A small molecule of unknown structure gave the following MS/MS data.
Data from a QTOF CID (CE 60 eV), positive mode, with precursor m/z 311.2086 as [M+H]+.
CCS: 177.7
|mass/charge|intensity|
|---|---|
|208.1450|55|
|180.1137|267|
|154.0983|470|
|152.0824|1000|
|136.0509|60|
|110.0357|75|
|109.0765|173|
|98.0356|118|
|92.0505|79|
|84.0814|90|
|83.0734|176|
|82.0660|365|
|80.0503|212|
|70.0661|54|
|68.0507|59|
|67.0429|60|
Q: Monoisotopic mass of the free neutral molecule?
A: 310.2005
Q: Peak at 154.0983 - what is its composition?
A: C7H12N3O+
Q: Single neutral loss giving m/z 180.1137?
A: C6H13NO2
Q: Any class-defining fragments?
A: 84.0814 = tetrahydropyridinium (piperidine type)
Q: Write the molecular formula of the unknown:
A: C15H26N4O3
Q: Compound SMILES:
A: CCOC(=O)N(C)C1CCN(c2noc(C(C)(C)C)n2)CC1
Q: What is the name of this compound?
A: ethyl N-[1-(5-tert-butyl-1,2,4-oxadiazol-3-yl)piperidin-4-yl]-N-methylcarbamate
